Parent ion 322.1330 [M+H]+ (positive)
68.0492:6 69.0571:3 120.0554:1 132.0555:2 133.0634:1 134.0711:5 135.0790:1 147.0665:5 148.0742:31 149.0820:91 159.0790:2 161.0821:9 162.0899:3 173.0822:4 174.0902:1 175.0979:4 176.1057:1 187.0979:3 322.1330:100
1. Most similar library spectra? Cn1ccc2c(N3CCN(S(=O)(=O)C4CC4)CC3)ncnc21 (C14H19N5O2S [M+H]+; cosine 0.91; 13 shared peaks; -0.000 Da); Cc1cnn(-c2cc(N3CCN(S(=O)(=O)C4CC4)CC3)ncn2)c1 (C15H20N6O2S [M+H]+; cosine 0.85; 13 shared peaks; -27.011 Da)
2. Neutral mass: 321.1259
3. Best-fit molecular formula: C14H19N5O2S
4. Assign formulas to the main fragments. 175.0979 C9H11N4+; 173.0822 C9H9N4+; 161.0821 C8H9N4+; 149.0820 C7H9N4+; 148.0742 C7H8N4+; 147.0665 C7H7N4+; 134.0711 C7H8N3+; 68.0492 C4H6N+
5. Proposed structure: Cc1cc2c(N3CCN(S(=O)(=O)C4CC4)CC3)nccn2n1
6. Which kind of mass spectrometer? Orbitrap ID-X
7. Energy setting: NCE 20/45/60 merged
